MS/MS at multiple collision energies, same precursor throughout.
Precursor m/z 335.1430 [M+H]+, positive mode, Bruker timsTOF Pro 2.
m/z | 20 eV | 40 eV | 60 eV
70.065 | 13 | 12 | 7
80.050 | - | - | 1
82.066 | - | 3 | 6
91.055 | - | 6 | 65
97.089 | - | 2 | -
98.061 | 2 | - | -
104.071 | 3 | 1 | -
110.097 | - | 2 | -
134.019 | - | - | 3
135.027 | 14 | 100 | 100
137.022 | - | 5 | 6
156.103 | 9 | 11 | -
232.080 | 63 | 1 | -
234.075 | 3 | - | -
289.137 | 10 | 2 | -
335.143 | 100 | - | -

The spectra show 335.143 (C17H23N2O3S+) as the strongest signal at low energy, with 135.027 (C8H7S+) taking its place at high energy.
- Proposed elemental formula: C17H22N2O3S
- Best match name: 2-{[3-(2,3-dihydro-1-benzothiophene-3-amido)cyclobutyl](ethyl)amino}acetic acid
- Elucidated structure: CCN(CC(=O)O)C1CC(NC(=O)C2CSc3ccccc32)C1
